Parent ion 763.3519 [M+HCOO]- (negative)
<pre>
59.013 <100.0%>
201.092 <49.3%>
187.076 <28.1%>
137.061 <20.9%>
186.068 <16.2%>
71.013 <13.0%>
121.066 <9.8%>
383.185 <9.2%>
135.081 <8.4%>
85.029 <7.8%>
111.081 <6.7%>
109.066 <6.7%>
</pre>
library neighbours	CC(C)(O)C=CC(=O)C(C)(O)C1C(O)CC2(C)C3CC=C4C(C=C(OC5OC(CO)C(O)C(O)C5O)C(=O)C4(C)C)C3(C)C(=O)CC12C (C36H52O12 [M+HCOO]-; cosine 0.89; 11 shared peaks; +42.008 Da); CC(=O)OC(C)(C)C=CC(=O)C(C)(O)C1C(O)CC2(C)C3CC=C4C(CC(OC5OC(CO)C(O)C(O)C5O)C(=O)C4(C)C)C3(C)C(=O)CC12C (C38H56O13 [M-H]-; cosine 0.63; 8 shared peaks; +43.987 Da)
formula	C38H54O13
class	Lipids and lipid-like molecules > Steroids and steroid derivatives > Steroidal glycosides
smiles	CC(=O)OC(C)(C)C=CC(=O)C(C)(O)C1C(O)CC2(C)C3CC=C4C(C=C(OC5OC(CO)C(O)C(O)C5O)C(=O)C4(C)C)C3(C)C(=O)CC12C
instrument	Orbitrap ID-X
collision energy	NCE 60%
